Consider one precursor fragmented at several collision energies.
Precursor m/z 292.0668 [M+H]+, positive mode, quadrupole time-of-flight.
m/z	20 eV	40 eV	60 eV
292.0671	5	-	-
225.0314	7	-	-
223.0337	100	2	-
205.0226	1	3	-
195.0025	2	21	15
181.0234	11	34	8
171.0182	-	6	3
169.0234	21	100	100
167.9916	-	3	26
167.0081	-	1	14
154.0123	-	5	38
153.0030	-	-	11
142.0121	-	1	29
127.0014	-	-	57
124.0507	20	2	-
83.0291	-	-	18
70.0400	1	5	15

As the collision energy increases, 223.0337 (C10H8FN2OS+) gives way to 169.0234 (C7H6FN2S+) as the dominant ion.
- Peak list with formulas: 223.0337 C10H8FN2OS+; 195.0025 C8H4FN2OS+; 181.0234 C8H6FN2S+; 169.0234 C7H6FN2S+; 167.0081 C7H4FN2S+; 154.0123 C7H5FNS+; 153.0030 C7H4FNS+; 124.0507 C5H6N3O+
- Give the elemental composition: C12H10FN5OS
- Annotation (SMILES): c1cc2nc(NC(=O)CCn3cncn3)sc2cc1F
